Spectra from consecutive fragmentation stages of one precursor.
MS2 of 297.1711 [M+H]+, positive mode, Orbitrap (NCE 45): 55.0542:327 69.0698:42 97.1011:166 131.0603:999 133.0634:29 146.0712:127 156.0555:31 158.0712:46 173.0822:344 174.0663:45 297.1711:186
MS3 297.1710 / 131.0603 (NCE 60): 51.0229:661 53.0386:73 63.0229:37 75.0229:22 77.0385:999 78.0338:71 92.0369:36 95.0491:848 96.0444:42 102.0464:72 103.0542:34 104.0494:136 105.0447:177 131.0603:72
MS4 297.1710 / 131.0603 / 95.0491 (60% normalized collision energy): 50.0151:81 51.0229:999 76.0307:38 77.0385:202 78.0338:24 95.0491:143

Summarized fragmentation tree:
C17H21N4O+, minus C9H14N2O gives C8H7N2+
Question: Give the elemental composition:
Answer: C17H20N4O
Question: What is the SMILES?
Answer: CC1(C)CCCC1c1nc(Cc2ccc3cn[nH]c3c2)no1
